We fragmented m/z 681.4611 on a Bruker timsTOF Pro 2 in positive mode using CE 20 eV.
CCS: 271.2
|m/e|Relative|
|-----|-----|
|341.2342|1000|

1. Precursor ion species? [2M+H]+
2. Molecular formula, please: C20H28N4O
